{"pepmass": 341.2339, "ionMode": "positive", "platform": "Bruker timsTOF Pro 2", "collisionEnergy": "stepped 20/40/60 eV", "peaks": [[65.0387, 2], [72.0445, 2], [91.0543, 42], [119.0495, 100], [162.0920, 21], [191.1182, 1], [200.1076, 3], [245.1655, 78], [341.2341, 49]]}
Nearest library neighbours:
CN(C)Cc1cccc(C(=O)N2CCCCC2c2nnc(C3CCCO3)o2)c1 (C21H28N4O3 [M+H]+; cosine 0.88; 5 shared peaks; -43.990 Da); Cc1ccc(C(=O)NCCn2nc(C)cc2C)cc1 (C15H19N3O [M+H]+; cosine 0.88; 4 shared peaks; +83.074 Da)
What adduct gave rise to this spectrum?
[M+H]+
Determine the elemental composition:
C20H28N4O
Proposed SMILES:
Cc1cc(C)n(CC2CCCN2Cc2cccc(C(=O)N(C)C)c2)n1
Which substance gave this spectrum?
3-({2-[(3,5-dimethyl-1H-pyrazol-1-yl)methyl]pyrrolidin-1-yl}methyl)-N,N-dimethylbenzamide
